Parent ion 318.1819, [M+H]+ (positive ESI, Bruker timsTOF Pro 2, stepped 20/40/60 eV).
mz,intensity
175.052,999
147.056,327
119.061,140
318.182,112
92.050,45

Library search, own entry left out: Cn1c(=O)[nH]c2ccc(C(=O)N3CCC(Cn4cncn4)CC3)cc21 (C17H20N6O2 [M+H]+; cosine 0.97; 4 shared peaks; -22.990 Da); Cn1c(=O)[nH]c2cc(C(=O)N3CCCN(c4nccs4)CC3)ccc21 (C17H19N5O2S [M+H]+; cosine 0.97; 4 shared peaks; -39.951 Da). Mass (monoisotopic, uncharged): 317.1739. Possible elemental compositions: C9H25ClFN7O2 (+1.2 ppm), C17H23N3O3 (+2.2 ppm), C15H28NO4P (-3.1 ppm); 22 CHNOPSFCl formulas within 10 ppm. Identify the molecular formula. C17H23N3O3. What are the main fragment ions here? 175.052 C9H7N2O2+; 147.056 C8H7N2O+; 119.061 C7H7N2+. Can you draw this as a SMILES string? CC(C)COC1CCN(C(=O)c2ccc3[nH]c(=O)n(C)c3c2)C1.
